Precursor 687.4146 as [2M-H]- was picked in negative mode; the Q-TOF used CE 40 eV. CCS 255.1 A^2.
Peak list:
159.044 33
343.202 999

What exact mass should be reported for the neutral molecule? 344.2100
MolecularFormula: C20H28N2O3
Precursor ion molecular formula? C40H55N4O6-
What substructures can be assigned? amide; phenol; benzene ring; piperidine
SMILES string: C1CC(C(=O)N(C)C(C)C)CCN1C(=O)C1CCc2cccc(O)c21
